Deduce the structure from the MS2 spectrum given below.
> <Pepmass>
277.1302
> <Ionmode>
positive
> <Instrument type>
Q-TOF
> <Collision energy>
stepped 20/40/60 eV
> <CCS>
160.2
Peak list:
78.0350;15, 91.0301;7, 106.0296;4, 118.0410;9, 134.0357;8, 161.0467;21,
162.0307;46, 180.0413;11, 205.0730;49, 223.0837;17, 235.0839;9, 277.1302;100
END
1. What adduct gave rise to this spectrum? [M+H]+
2. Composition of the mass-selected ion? C13H17N4O3+
3. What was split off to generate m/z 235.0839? C3H6
4. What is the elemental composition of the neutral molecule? C13H16N4O3
5. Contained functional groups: amide, pyridine
6. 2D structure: CC1CCOCCN1C(=O)c1cccn2c(=O)[nH]nc12
